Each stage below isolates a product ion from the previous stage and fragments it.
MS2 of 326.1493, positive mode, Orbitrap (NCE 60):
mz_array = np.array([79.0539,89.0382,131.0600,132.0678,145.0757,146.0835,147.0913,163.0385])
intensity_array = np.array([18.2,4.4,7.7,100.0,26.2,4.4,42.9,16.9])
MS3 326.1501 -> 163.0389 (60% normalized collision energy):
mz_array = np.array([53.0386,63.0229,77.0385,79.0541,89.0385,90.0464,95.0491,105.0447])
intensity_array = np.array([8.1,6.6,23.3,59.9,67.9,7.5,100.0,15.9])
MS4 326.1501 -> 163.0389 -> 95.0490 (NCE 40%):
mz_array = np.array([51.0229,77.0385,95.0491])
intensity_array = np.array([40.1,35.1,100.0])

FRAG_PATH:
C18H20N3O3+ -(C9H13N3)-> C9H7O3+
Question: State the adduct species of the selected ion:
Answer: [M+H]+
Question: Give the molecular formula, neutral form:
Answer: C18H19N3O3
Question: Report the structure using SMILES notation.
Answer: Cc1ccnc(C(NC(=O)c2ccc(CC(=O)O)cc2)C2CC2)n1
